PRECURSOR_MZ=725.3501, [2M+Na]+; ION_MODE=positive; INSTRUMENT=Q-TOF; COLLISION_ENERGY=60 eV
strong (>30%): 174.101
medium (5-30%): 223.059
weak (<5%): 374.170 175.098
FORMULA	C18H21N7O
FRAGMENTS	223.059 C10H8N4NaO+; 174.101 C8H13N3Na+
SMILES	C1(c2nccn2C)CCN(C(=O)Nc2ccn(Cc3ccncc3)n2)C1
NAME	3-(1-methyl-1H-imidazol-2-yl)-N-{1-[(pyridin-4-yl)methyl]-1H-pyrazol-3-yl}pyrrolidine-1-carboxamide
